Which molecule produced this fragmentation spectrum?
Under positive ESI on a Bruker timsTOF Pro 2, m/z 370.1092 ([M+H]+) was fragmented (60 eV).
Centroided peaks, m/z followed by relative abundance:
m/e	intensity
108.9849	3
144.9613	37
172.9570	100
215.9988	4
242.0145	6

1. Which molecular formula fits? C17H21Cl2N3O2
2. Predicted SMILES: O=C(CN1CCN(C(=O)c2cc(Cl)cc(Cl)c2)CC1)N1CCCC1
